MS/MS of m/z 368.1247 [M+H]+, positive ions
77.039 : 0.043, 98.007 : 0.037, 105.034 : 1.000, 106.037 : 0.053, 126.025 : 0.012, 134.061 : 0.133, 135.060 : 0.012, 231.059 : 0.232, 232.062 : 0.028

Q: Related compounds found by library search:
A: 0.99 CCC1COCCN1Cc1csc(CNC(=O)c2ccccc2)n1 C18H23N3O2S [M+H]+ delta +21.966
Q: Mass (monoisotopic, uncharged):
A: 367.1166
Q: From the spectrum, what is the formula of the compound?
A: C17H19F2N3O2S
Q: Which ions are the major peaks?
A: 231.059 C12H11N2OS+; 134.061 C8H8NO+; 105.034 C7H5O+
Q: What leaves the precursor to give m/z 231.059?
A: C5H9F2NO
Q: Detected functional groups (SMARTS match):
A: amide; tertiary amine; benzene ring; morpholine; thiazole
Q: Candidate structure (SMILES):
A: O=C(NCc1nc(CN2CCOC(C(F)F)C2)cs1)c1ccccc1
Q: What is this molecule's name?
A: N-[(4-{[2-(difluoromethyl)morpholin-4-yl]methyl}-1,3-thiazol-2-yl)methyl]benzamide
Q: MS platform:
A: Bruker timsTOF Pro 2
Q: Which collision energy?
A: 40 eV
Q: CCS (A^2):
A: 176.7
